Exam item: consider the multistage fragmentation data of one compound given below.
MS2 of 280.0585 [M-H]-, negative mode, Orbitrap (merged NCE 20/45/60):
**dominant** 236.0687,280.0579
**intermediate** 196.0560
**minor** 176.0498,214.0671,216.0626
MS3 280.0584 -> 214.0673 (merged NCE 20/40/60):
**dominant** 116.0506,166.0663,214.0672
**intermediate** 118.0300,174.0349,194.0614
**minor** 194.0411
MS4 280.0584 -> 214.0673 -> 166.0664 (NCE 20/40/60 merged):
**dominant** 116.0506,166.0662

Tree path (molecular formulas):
C14H9F3NO2- -(CF2O)-> C13H9FNO- -(CHFO)-> C12H8N-
formula	C14H10F3NO2
smiles	c1(C(=O)O)ccc(Nc2ccc(C(F)(F)F)cc2)cc1
